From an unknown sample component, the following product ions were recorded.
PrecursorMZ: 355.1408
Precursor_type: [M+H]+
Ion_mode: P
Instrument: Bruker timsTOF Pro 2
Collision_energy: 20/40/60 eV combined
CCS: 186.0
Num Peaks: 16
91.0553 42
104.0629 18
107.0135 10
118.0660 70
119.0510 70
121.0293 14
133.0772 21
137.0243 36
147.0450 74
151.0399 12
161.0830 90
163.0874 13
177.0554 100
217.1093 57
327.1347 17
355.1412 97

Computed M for [M+H]+: 355.1408 - 1.0073 = 354.1335
Even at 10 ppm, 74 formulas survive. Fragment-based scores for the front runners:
C11H18N10O2S +0.1 ppm, 100%
C15H19FN4O5 -1.2 ppm, 100%
C18H18N4O4 +2.0 ppm, 100%
C13H19ClN8O2 +4.4 ppm, 100%
Fragment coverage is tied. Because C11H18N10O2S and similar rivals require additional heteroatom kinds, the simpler C18H18N4O4 is chosen (+2.0 ppm; RDBE 12).
Product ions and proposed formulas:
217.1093 C11H13N4O+, loss of C7H6O3
177.0554 C10H9O3+, loss of C8H10N4O
161.0830 C8H9N4+, loss of C10H10O4
147.0450 C9H7O2+, loss of C9H12N4O2
119.0510 C8H7O+, loss of C10H12N4O3
Parts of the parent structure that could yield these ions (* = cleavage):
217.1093 *CC(O)Cn1nnc(-c2ccc(C)cc2)n1
177.0554 *CC(*)COc1ccc2c(c1)OCO2
161.0830 *n1nnc(-c2ccc(C)cc2)n1
Final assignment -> 1-(1,3-dioxaindan-5-yloxy)-3-[5-(4-methylphenyl)-2H-1,2,3,4-tetrazol-2-yl]propan-2-ol, C18H18N4O4, Cc1ccc(-c2nnn(CC(O)COc3ccc4c(c3)OCO4)n2)cc1
